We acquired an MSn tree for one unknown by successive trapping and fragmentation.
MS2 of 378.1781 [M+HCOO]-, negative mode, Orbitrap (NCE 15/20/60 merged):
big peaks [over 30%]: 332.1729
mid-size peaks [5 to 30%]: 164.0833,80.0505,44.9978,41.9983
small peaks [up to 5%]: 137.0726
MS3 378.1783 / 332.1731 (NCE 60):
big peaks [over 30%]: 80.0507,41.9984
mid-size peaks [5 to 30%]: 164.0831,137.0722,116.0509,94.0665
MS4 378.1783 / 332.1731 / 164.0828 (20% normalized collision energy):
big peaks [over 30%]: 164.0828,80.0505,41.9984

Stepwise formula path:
C17H24N5O5-, minus CH2O2 gives C16H22N5O3-, minus C8H12N2O2 gives C8H10N3O-
Question: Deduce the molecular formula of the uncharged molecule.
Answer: C16H23N5O3
Question: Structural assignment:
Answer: CC1=NNC(=O)C1CCNC(=O)c1nn(C)c2c1CC(C)OC2C
